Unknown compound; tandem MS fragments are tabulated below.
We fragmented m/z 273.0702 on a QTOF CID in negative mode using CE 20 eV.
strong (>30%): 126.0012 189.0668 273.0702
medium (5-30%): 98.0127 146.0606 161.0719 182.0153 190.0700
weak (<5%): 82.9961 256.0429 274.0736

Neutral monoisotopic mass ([M-H]-): 273.0702 + 1.0073 = 274.0775 Da
Mass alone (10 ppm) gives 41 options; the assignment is C14H14N2O2S, error -0.4 ppm, RDBE 9.
So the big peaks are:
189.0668 C10H9N2O2-, loss of C4H4S
182.0153 C7H6N2O2S-, loss of C7H7
146.0606 C9H8NO-, loss of C5H5NOS
126.0012 C5H4NOS-, loss of C9H9NO
98.0127 C3H2N2O2-, loss of C11H11S
Substructures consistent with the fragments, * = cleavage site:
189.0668 *C(=O)NC(Cc1ccccc1)C(N)=O
182.0153 *C(NC(=O)c1cccs1)C(N)=O
146.0606 *C(Cc1ccccc1)C(N)=O
126.0012 *NC(=O)c1cccs1
The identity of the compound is C(=O)(NC(Cc1ccccc1)C(N)=O)c1cccs1, formula C14H14N2O2S.
